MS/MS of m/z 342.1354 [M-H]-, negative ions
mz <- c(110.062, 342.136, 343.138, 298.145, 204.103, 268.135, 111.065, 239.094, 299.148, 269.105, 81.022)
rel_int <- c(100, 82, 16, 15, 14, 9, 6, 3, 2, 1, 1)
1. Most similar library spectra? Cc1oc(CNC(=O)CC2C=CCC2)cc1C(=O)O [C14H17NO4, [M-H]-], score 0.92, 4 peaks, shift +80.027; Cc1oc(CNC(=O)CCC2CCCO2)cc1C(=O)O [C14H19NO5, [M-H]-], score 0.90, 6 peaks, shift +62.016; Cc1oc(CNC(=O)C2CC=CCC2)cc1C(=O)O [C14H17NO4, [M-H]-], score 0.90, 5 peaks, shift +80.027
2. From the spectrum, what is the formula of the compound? C19H21NO5
3. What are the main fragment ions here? 298.145 C18H20NO3-; 268.135 C17H18NO2-; 204.103 C12H14NO2-; 110.062 C6H8NO-
4. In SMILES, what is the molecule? Cc1oc(CNC(=O)C2CCCOC2c2ccccc2)cc1C(=O)O
5. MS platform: Bruker timsTOF Pro 2
6. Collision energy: 20 eV
7. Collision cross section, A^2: 186.1
